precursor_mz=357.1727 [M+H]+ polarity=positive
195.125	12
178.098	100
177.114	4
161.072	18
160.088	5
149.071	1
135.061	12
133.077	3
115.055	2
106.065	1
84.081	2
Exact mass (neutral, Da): 356.1649
Candidate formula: C19H21FN4O2
Precursor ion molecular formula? C19H22FN4O2+
Major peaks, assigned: 135.061 C9H8F+
Substructure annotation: amide, benzene ring, piperidine, pyrazole, aryl fluoride
Top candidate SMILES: NC(=O)c1cn[nH]c1C1CCCCN1C(=O)CC=Cc1cccc(F)c1
Instrument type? Bruker timsTOF Pro 2
Collision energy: 40 eV
Collision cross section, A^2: 188.2
